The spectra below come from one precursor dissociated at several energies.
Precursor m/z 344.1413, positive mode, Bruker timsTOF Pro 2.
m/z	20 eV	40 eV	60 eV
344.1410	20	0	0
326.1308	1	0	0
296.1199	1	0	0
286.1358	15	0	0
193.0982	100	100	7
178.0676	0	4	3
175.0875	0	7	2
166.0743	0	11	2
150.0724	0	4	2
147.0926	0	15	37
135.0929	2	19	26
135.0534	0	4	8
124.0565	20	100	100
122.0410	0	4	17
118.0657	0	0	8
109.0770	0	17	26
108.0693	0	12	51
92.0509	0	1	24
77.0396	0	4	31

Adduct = [M+H]+
Fragments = 286.1358 C16H17FN3O+, 124.0565 C7H7FN+, 122.0410 C7H5FN+
Formula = C18H18FN3O3
Smiles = Fc1ccccc1N1CCC(Nc2cccc(NC(=O)CO)c2)C1=O
